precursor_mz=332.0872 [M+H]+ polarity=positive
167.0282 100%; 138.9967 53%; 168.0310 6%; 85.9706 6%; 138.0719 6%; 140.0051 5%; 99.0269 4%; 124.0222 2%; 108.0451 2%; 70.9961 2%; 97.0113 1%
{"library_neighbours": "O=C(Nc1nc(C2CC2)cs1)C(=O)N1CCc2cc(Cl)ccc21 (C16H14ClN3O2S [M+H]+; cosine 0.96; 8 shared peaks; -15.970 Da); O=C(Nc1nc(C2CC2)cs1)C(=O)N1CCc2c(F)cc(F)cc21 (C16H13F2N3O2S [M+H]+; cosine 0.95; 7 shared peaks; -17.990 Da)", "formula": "C16H14FN3O2S", "precursor_ion": "C16H15FN3O2S+", "fragments": "138.0719 C8H9FN+", "smiles": "O=C(Nc1nc(C2CC2)cs1)C(=O)N1CCc2cccc(F)c21", "instrument": "Bruker timsTOF Pro 2", "collision_energy": "40 eV", "ccs": "176.6"}
